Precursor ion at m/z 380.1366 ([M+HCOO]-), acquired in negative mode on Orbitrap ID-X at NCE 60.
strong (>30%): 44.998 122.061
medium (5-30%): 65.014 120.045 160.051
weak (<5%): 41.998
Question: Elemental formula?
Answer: C18H17N5O2
Question: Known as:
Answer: Lck inhibitor 2
Question: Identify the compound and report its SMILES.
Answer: Cc1ccc(O)cc1Nc1ccnc(Nc2cccc(C(N)=O)c2)n1
